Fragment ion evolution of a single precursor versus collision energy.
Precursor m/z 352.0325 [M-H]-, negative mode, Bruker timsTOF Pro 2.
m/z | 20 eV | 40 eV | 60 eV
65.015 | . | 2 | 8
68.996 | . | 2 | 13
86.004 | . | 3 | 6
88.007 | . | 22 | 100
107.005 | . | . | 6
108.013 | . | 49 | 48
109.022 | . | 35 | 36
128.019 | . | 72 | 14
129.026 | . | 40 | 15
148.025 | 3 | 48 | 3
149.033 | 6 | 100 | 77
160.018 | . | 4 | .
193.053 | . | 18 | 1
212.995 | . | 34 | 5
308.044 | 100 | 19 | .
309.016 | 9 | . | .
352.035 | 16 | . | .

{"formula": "C10H10F3N5O4S", "smiles": "Cn1ncc(NS(=O)(=O)c2cnn(CC(F)(F)F)c2)c1C(=O)O"}
